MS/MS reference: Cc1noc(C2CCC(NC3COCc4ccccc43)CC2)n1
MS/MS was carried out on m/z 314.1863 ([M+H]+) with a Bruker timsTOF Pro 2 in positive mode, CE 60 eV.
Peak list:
77.0394, 30 = C6H5+
79.0551, 26 = C6H7+
81.0707, 10 = C6H9+
103.0549, 19 = C8H7+
105.0705, 100 = C8H9+
111.0560, 4 = C5H7N2O+
